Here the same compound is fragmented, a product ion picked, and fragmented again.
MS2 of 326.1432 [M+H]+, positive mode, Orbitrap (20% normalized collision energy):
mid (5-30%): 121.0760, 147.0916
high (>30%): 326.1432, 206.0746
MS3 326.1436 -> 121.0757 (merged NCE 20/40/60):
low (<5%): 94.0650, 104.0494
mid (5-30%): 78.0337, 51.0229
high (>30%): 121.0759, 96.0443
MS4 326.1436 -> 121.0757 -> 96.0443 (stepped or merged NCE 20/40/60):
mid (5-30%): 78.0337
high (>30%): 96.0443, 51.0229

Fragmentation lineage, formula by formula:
C17H20N5S+ -(C10H11N3S)-> C7H9N2+
1. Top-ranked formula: C17H19N5S
2. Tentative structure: n1ccccc1N1CCN(c2ncnc3sc(CC)cc23)CC1
3. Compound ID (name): 6-Ethyl-4-(4-(pyridin-2-yl)piperazin-1-yl)thieno[2,3-d]pyrimidine
